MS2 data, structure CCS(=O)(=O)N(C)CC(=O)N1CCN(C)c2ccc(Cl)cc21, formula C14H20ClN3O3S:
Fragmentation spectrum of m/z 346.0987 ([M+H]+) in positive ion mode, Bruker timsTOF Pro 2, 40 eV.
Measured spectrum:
72.081   3
136.043   100 [C4H10NO2S+]
160.099   2 [C10H12N2+]
167.037   23 [C8H8ClN2+]
180.045   3
181.053   8 [C9H10ClN2+]
182.061   43
195.032   3 [C9H8ClN2O+]
195.069   15 [C10H12ClN2+]
209.048   4 [C10H10ClN2O+]
210.056   14
